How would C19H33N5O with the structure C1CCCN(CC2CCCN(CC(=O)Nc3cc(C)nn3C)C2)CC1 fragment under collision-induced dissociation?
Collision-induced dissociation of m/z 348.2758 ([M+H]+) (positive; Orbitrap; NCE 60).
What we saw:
**DOMINANT (> 30 %)** 58.0648 [C3H8N+] 112.1116 [C7H14N+] 124.0864 [C6H10N3+]
**INTERMEDIATE (5–30 %)** 44.0493 [C2H6N+] 110.0960 [C7H12N+]
**MINOR (≤ 5 %)** 55.0540 [C4H7+] 98.0959 [C6H12N+]
